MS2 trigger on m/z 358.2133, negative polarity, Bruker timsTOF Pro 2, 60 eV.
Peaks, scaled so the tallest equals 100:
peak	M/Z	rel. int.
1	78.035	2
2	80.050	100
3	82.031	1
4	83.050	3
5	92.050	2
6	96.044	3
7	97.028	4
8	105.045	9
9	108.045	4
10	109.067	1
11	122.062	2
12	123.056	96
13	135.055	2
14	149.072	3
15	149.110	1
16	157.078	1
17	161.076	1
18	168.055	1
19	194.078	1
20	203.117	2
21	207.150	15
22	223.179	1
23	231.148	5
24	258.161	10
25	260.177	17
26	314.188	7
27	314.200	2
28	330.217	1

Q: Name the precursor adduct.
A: [M-H]-
Q: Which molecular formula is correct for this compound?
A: C20H29N3O3
Q: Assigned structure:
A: Cc1cc[nH]c1C(=O)N1CCC2(CC1)CC(C)N(C(=O)C1CC(O)C1)C2
Q: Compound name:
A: (1s,3s)-3-[3-methyl-8-(3-methyl-1H-pyrrole-2-carbonyl)-2,8-diazaspiro[4.5]decane-2-carbonyl]cyclobutan-1-ol
